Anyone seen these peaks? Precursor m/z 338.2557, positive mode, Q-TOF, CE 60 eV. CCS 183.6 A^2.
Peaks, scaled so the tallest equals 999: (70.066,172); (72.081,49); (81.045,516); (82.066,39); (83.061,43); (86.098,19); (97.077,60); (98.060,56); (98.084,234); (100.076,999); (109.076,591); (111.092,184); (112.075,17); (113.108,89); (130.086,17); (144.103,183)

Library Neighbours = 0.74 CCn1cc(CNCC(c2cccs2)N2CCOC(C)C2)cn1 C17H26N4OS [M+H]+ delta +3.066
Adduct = [M+H]+
Formula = C17H31N5O2
Fragments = 111.092 C6H11N2+, 109.076 C6H9N2+, 100.076 C5H10NO+, 98.084 C5H10N2+, 81.045 C4H5N2+
Smiles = CCn1ccnc1CN1CCN(CC(O)CN2CCOCC2)CC1
Name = 1-{4-[(1-ethyl-1H-imidazol-2-yl)methyl]piperazin-1-yl}-3-(morpholin-4-yl)propan-2-ol
